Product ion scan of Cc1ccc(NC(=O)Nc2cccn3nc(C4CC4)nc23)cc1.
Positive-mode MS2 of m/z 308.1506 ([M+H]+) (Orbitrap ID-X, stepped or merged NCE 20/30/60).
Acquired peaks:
201.0769:100 C10H9N4O+
308.1506:88 C17H18N5O+
175.0978:34 C9H11N4+
56.0492:9
108.0805:7 C7H10N+
173.0819:6 C9H9N4+
174.0660:5
108.0552:5
137.0341:5
161.0454:4 C7H5N4O+
106.0647:4 C7H8N+
146.0709:3 C8H8N3+
81.0443:3
290.1398:3 C17H16N5+
93.0569:3 C6H7N+
